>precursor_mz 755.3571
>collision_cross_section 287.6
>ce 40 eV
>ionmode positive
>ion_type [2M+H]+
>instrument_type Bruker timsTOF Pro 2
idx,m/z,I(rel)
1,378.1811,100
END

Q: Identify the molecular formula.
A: C22H23N3O3
